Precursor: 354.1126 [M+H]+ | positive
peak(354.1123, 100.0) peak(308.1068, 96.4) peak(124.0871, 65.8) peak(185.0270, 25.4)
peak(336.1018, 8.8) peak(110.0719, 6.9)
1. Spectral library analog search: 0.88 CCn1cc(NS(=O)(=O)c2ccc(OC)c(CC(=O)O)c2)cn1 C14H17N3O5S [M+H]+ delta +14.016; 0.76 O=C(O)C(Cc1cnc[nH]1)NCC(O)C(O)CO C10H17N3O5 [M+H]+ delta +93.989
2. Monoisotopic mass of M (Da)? 353.1045
3. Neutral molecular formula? C15H19N3O5S
4. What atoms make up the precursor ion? C15H20N3O5S+
5. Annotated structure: COc1ccc(S(=O)(=O)N(CC)c2cnn(C)c2)cc1CC(=O)O
6. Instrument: Bruker timsTOF Pro 2
7. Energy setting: 20 eV
8. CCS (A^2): 175.7
